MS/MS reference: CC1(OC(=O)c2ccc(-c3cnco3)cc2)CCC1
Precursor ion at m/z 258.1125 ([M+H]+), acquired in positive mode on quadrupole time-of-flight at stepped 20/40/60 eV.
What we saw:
> 30 %: [190.050]
5–30 %: [91.055, 135.045, 107.049, 117.057, 258.113, 116.050, 77.039, 89.039, 162.056]
≤ 5 %: [144.045, 149.024, 90.046, 147.044, 103.054]
